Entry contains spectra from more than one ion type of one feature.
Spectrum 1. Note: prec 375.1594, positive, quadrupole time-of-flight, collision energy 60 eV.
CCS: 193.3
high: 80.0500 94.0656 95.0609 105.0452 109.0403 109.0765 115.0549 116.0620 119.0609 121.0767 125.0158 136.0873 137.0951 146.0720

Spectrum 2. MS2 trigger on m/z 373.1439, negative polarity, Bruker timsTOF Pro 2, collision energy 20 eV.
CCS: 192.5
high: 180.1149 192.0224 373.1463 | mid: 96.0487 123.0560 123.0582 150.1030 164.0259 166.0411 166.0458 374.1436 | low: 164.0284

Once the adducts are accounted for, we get 374.1521 from 375.1594 as [M+H]+; 374.1512 from 373.1439 as [M-H]-.
Formula	C19H23ClN4O2
Fragments	from the [M-H]- precursor, 192.0224 C10H7ClNO-; 180.1149 C9H14N3O-; 150.1030 C8H12N3-; 123.0560 C6H7N2O-
Smiles	Cn1cc(C2(C)CN(C(=O)NC3CC3c3ccc(Cl)cc3)CCO2)cn1
